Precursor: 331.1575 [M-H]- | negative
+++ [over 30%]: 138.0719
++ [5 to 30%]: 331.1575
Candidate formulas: C17H21FN4O2 (-0.2 ppm), C9H25FN6O4S (+1.7 ppm), C18H25N2O2P (-1.8 ppm), C14H22F2N4O3 (-3.7 ppm); 21 CHNOPSFCl formulas within 5 ppm
Neutral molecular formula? C17H21FN4O2
Neutral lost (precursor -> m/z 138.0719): C9H11N3O2
Which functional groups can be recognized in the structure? urea, benzene ring, pyrazole, aryl fluoride
Molecular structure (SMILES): CCc1ccc(NC(=O)Nc2cnn(CC3CCCO3)c2)cc1F
MS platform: Orbitrap ID-X
Energy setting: NCE 15%
